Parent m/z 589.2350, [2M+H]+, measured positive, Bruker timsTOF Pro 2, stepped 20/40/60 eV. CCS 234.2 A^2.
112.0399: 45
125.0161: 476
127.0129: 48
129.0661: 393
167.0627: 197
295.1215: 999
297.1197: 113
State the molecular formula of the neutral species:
C15H19ClN2O2
Major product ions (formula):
295.1215 C15H20ClN2O2+, 167.0627 C10H12Cl+, 129.0661 C5H9N2O2+, 125.0161 C7H6Cl+, 112.0399 C5H6NO2+
Tentative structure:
CC(C)C(NC(=O)C1CNC(=O)C1)c1ccccc1Cl
